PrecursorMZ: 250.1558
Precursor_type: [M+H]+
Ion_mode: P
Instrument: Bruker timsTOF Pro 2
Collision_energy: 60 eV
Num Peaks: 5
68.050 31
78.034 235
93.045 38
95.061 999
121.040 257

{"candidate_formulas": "C13H19N3O2 (+3.2 ppm), C11H24NO3P (-3.4 ppm), C8H20ClN7 (+6.6 ppm); 5 CHNOPSFCl formulas within 10 ppm", "formula": "C13H19N3O2", "smiles": "O=C(NCC1(O)CCCCC1)Nc1ccncc1"}
